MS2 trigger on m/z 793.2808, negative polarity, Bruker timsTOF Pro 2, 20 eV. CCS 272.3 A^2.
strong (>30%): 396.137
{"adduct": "[2M-H]-", "formula": "C21H20FN3O4"}
